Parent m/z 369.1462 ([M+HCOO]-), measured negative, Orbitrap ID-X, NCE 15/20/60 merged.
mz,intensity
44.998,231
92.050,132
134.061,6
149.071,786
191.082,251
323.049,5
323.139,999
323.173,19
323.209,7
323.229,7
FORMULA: C19H20N2O3
SMILES: C1Cc2ccccc2C(CC(=O)Nc2cccc(C(=O)NC)c2)O1
